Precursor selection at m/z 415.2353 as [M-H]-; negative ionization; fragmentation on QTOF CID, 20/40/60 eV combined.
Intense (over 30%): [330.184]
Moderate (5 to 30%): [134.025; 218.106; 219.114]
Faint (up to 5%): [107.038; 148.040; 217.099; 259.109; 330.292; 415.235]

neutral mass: 416.2424
formula: C22H32N4O4
precursor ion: C22H31N4O4-
fragments: 330.184 C18H24N3O3-, 219.114 C12H15N2O2-, 218.106 C12H14N2O2-, 217.099 C12H13N2O2-, 134.025 C7H4NO2-
smiles: C1CCN(C(=O)NC(C)C)CC1C(=O)Nc1cccc(OCC(=O)N2CCCC2)c1
name: N3-{3-[2-oxo-2-(pyrrolidin-1-yl)ethoxy]phenyl}-N1-(propan-2-yl)piperidine-1,3-dicarboxamide
